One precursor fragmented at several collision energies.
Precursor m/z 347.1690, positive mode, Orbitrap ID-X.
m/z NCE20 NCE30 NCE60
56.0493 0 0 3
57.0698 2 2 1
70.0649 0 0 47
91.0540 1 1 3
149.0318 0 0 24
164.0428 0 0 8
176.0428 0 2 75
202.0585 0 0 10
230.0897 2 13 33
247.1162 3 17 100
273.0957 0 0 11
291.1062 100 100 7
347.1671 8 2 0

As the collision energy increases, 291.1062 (C11H14F3N4O2+) gives way to 247.1162 (C10H14F3N4+) as the dominant ion.
Question: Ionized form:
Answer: [M+H]+
Question: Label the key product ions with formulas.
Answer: 291.1062 C11H14F3N4O2+, 273.0957 C11H12F3N4O+, 247.1162 C10H14F3N4+, 230.0897 C10H11F3N3+, 176.0428 C6H5F3N3+, 149.0318 C5H4F3N2+, 70.0649 C4H8N+
Question: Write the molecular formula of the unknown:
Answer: C15H21F3N4O2
Question: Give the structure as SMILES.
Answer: CC(C)(C)OC(=O)NC1CCN(c2cc(C(F)(F)F)ncn2)CC1
